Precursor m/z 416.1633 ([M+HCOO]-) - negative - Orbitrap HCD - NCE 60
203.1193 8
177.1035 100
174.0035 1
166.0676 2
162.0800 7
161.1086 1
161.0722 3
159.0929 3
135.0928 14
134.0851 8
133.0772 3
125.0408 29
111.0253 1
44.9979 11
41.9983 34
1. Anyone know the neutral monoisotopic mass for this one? 371.1645
2. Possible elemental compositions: C21H26NO3P (+0.2 ppm), C20H22FN3O3 (+1.6 ppm), C13H30N3O5PS (+1.9 ppm), C15H26ClN7S (-2.1 ppm), C12H29N5O4S2 (-2.7 ppm); 35 CHNOPSFCl formulas within 5 ppm
3. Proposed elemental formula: C20H22FN3O3
4. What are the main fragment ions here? 203.1193 C12H15N2O-; 177.1035 C10H13N2O-; 162.0800 C9H10N2O-; 135.0928 C8H11N2-; 134.0851 C8H10N2-; 125.0408 C7H6FO-; 41.9983 CNO-
5. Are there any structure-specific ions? 41.9983 = cyanate
6. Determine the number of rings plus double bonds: 11
7. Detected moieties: amide; urea; benzene ring; aryl fluoride
8. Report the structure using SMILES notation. CC(=O)Nc1c(C)cc(NC(=O)NC2COc3ccc(F)cc3C2)cc1C
